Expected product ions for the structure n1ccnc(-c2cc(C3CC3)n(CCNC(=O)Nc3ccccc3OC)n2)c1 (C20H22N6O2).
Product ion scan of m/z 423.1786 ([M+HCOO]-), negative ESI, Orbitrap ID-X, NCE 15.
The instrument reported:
ions <- data.frame(peak_mz = c(41.998, 44.998, 122.060, 185.082, 191.082, 377.173),
  intensity = c(2, 54, 16, 18, 2, 100),
  label = c("CNO-", NA, "C7H8NO-", NA, NA, "C20H21N6O2-"))
